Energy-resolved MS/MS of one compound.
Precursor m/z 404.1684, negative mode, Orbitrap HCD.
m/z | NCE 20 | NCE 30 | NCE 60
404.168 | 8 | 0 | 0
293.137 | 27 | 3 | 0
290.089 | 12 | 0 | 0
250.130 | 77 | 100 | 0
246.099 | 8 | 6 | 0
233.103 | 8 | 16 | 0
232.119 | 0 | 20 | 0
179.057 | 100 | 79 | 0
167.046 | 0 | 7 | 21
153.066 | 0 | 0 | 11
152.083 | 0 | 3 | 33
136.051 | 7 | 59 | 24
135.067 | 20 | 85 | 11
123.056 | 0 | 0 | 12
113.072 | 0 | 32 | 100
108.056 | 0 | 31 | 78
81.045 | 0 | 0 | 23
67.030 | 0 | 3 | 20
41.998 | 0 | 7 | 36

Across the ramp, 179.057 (C7H7N4O2-) is the base peak at the low end and 113.072 (C5H9N2O-) at the high end.
- Determine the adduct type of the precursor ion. [M-H]-
- Formula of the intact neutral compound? C17H23N7O5
- Proper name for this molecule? Taltirelin
- Candidate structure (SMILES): CN1C(=O)CC(C(=O)NC(Cc2cnc[nH]2)C(=O)N2CCCC2C(N)=O)NC1=O
